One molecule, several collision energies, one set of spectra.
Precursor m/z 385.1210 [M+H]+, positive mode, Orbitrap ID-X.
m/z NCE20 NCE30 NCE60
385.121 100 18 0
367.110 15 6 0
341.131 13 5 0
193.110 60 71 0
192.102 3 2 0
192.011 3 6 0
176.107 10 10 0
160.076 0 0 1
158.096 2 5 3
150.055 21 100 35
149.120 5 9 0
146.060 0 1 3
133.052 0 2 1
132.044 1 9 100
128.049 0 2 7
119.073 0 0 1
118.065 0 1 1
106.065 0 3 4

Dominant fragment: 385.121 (C20H21N2O4S+) at low energy, 132.044 (C8H6NO+) at high energy.
What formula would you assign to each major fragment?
367.110 C20H19N2O3S+; 341.131 C19H21N2O2S+; 193.110 C11H15NO2+; 176.107 C11H14NO+; 150.055 C8H8NO2+; 132.044 C8H6NO+
Empirical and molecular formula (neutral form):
C20H20N2O4S
Which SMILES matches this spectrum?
CCCCN(c1ccccc1C(=O)O)S(=O)(=O)c1cccc2cccnc12
